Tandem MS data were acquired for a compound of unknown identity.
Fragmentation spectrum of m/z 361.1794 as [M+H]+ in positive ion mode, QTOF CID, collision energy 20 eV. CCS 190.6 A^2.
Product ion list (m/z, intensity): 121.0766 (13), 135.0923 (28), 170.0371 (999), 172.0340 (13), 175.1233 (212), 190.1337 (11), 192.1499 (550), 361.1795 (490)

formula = C19H25ClN4O
name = N-[1-(5-chloro-6-methoxypyridin-3-yl)ethyl]-1-[(pyridin-2-yl)methyl]piperidin-4-amine
smiles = COc1ncc(C(C)NC2CCN(Cc3ccccn3)CC2)cc1Cl
